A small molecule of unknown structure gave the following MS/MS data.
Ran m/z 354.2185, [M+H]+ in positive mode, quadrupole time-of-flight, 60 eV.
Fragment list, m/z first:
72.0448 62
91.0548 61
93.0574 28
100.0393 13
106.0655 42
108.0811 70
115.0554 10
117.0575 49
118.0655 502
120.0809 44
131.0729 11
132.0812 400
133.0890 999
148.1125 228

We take [M+H]+, so the intact neutral weighs 354.2185 - 1.0073 = 353.2112 Da.
30 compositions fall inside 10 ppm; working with C21H27N3O2 (+2.5 ppm; RDBE 10).
Can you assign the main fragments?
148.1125 C10H14N+, loss of C11H14N2O2
133.0890 C9H11N+, loss of C12H17N2O2
132.0812 C9H10N+, loss of C12H18N2O2
118.0655 C8H8N+, loss of C13H20N2O2
108.0811 C7H10N+, loss of C14H18N2O2
91.0548 C7H7+, loss of C14H21N3O2; benzyl/tropylium
72.0448 C3H6NO+, loss of C18H22N2O
The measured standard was N-methyl-N-{[(4-methylphenyl)carbamoyl]methyl}-2-{[2-(propan-2-yl)phenyl]amino}acetamide (C21H27N3O2), SMILES c1cc(C)ccc1NC(=O)CN(C)C(=O)CNc1ccccc1C(C)C.
